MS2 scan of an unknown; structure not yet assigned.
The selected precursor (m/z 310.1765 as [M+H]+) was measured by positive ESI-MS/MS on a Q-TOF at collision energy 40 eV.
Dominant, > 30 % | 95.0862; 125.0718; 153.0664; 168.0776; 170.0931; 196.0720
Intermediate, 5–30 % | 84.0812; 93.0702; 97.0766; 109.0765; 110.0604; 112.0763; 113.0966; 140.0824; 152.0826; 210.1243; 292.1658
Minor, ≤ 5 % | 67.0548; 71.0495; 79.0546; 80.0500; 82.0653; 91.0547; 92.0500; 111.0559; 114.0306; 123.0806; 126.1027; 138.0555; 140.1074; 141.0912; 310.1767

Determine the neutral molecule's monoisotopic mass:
309.1689
Determine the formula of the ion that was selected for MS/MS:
C15H24N3O4+
Major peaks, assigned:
170.0931 C7H12N3O2+; 168.0776 C7H10N3O2+; 153.0664 C7H9N2O2+; 125.0718 C6H9N2O+; 95.0862 C7H11+
Propose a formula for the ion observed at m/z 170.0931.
C7H12N3O2+
Seeing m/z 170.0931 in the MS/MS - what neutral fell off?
C8H12O2
Key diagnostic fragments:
84.0812 = tetrahydropyridinium (piperidine type)
Elemental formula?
C15H23N3O4
In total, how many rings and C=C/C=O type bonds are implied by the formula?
6
What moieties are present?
amide; piperidine
Putative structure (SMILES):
CCC1OCCCC1C(=O)N1CCC(c2n[nH]c(=O)o2)CC1
